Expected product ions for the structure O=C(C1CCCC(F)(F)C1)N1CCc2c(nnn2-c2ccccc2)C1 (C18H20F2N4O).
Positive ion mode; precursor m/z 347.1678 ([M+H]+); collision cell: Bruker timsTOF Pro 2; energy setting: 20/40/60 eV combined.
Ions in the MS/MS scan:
77.039   16 = C6H5+
79.055   20 = C6H7+
99.061   49 = C6H8F+
104.050   5
117.058   7
118.066   8
127.055   4 = C7H8FO+
129.069   9
130.067   9 = C6H9FNO+
143.074   3
144.082   19 = C7H11FNO+
154.066   6 = C8H9FNO+
155.072   3
156.082   35 = C8H11FNO+
173.108   34
299.156   3
327.162   23 = C18H20FN4O+
347.168   100 = C18H21F2N4O+
